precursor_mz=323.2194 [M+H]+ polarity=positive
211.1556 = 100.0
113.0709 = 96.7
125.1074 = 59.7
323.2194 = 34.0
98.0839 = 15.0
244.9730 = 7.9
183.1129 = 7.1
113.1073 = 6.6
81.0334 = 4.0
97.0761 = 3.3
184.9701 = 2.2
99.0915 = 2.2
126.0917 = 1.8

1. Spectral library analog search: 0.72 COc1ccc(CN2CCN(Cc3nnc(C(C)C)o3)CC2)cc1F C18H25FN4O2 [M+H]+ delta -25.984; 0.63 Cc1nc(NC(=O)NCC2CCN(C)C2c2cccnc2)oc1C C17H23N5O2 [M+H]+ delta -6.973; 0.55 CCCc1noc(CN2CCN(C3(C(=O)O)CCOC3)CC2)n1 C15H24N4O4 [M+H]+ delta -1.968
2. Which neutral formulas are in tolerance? C15H26N6O2 (+1.2 ppm), C13H31N4O3P (-3.9 ppm), C20H28F2O (+4.0 ppm); 9 CHNOPSFCl formulas within 5 ppm
3. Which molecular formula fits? C15H26N6O2
4. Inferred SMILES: C(C)(C)c1nc(CN2CCN(CCN3CCNC3=O)CC2)no1
5. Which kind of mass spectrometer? Orbitrap ID-X
6. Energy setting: NCE 30%
